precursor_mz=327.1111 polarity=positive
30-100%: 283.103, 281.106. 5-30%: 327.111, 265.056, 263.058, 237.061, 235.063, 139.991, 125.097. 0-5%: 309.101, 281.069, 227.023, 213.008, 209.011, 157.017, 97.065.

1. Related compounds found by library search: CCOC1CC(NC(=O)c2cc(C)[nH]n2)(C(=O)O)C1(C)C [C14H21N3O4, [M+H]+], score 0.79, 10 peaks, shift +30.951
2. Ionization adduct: [M+H]+
3. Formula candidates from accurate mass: C15H19ClN2O4 (+1.5 ppm), C14H24Cl2O4 (-4.1 ppm), C12H19FO9 (+7.7 ppm); 63 CHNOPSFCl formulas within 10 ppm
4. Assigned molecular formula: C15H19ClN2O4
5. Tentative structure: CCOC1CC(NC(=O)c2ccc(Cl)cn2)(C(=O)O)C1(C)C
6. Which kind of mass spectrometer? Bruker timsTOF Pro 2
7. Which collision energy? 20 eV
8. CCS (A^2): 171.9
